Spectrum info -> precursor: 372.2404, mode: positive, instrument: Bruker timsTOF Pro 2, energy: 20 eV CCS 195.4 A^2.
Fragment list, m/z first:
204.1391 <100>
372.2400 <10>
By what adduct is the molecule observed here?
[M+H]+
Formula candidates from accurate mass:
C20H29N5O2 (+2.7 ppm), C13H34N5O5P (+9.1 ppm), C18H28F3N5 (+9.3 ppm); 30 CHNOPSFCl formulas within 10 ppm
State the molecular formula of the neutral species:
C20H29N5O2
Assign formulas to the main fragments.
204.1391 C13H18NO+
Which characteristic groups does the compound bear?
alcohol; tertiary amine; benzene ring; piperidine
Structure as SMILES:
N1(Cc2nnnn2CC2CCOCC2)CCCC(CO)(c2ccccc2)C1
